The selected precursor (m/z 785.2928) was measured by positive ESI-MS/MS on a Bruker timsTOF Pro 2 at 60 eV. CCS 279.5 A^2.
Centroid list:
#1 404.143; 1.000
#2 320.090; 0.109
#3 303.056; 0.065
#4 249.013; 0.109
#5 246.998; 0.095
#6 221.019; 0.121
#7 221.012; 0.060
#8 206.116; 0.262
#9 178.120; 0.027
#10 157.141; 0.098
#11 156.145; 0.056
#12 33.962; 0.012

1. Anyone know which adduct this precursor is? [2M+Na]+
2. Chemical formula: C18H24FN3O3S
3. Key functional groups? amide; methoxy; secondary amine; benzene ring; thiazole; aryl fluoride
4. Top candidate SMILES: COc1cc(F)cc2sc(NC(=O)C(NC3CCOCC3)C(C)C)nc12
